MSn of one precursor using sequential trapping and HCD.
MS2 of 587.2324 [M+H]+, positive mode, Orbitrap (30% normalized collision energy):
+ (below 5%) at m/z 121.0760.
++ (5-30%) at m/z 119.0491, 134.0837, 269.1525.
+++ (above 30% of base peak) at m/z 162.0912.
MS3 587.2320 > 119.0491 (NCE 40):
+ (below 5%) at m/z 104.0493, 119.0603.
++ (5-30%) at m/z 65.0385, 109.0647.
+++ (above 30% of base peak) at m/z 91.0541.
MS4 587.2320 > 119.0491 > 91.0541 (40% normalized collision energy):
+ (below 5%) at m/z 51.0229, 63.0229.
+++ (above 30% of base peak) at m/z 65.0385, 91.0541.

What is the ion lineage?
C32H35N4O5S+ -(C24H28N4O4S)-> C8H7O+ -(CO)-> C7H7+
Anyone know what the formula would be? C32H34N4O5S
Name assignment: Orexin 2 Receptor Agonist
Annotation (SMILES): COc1ccc(-c2cccc(C(=O)N(C)C)c2)cc1S(=O)(=O)Nc1cccc(NCCNC(=O)c2cccc(C)c2)c1
